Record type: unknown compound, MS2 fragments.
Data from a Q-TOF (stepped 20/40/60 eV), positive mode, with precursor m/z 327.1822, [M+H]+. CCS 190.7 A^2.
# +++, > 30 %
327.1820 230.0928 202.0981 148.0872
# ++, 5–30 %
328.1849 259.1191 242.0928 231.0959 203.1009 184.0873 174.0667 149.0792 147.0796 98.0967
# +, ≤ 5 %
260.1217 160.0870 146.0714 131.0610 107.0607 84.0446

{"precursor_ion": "C18H23N4O2+", "fragments": "259.1191 C13H15N4O2+; 230.0928 C12H12N3O2+; 202.0981 C11H12N3O+; 148.0872 C8H10N3+; 98.0967 C6H12N+", "formula": "C18H22N4O2", "smiles": "Cc1nc2cc(NC(=O)C3CC(=O)N(C4CCCC4)C3)ccc2[nH]1"}
